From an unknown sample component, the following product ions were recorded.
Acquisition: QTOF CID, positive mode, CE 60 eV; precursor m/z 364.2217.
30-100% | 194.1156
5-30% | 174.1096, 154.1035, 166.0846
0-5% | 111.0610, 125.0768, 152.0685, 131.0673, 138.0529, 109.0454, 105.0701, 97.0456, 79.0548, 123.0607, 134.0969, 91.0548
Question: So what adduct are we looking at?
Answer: [M+H]+
Question: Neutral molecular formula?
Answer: C17H28F3N3O2
Question: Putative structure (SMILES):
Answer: CC(=O)N1CCC(NC(=O)CN2CCC(C(F)(F)F)C(C)(C)C2)CC1
